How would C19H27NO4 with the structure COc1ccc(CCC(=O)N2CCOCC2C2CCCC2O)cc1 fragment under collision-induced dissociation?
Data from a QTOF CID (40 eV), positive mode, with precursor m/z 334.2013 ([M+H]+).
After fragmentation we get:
72.045 2 C3H6NO+
86.061 30 C4H8NO+
121.066 100 C8H9O+
135.081 2 C9H11O+
154.124 63 C9H16NO+
172.134 6 C9H18NO2+
206.119 2 C12H16NO2+
